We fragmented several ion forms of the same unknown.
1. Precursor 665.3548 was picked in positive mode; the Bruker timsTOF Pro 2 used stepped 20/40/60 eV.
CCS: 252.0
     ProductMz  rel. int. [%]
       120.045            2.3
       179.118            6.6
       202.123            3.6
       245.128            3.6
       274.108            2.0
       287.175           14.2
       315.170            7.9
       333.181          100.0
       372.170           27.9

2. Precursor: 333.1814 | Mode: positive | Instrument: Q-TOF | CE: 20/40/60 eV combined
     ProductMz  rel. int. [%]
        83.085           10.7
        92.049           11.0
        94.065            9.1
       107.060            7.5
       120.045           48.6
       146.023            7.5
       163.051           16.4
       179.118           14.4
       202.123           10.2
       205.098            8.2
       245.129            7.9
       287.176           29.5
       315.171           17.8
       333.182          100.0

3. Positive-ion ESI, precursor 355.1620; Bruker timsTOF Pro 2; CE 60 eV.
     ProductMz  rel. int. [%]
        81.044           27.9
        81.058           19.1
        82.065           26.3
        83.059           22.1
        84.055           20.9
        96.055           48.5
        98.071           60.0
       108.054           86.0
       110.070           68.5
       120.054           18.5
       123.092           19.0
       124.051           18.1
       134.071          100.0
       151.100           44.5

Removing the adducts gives 332.1738 from 665.3548 as [2M+H]+, 332.1741 from 333.1814 as [M+H]+, 332.1728 from 355.1620 as [M+Na]+.
Formula: C18H24N2O4
Fragments: from the [M+H]+ precursor, 315.171 C18H23N2O3+; 287.176 C17H23N2O2+; 179.118 C10H15N2O+; 163.051 C8H7N2O2+; 120.045 C7H6NO+
Smiles: CC(C)NC(=O)c1ccc(NC(=O)CC2(C(=O)O)CCCC2)cc1
